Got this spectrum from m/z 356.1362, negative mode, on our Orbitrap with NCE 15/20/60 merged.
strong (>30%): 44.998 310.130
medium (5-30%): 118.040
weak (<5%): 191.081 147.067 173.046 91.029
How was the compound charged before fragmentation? [M+HCOO]-
Provide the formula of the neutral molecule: C16H17N5O2
Proposed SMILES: COc1ccc(CNC(=O)NCc2nnc3ccccn23)cc1
